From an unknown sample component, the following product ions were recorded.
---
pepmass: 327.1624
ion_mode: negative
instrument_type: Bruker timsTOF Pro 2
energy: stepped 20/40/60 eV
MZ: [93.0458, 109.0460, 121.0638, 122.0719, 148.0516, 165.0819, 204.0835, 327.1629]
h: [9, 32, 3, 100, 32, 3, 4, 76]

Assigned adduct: [M-H]-. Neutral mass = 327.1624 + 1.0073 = 328.1697 Da.
Elemental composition C18H21FN4O (-0.8 ppm, RDBE 10), picked from 40 formulas within 10 ppm.
Annotated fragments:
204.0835 C12H11FNO-, loss of C6H9N3
165.0819 C9H10FN2-, loss of C9H10N2O
148.0516 C7H6N3O-, loss of C11H14FN
122.0719 C6H8N3-, loss of C12H12FNO
109.0460 C7H6F-, loss of C11H14N4O
93.0458 C5H5N2-, loss of C13H15FN2O
Here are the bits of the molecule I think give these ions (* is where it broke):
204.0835 *C(=O)NC1c2cccc(F)c2CCC1C
148.0516 *C(=O)NCc1ccnc(C)n1
122.0719 *NCc1ccnc(C)n1
109.0460 *Cc1c(*)cccc1F
Result: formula C18H21FN4O, SMILES Cc1nccc(CNC(=O)NC2c3cccc(F)c3CCC2C)n1
Configuration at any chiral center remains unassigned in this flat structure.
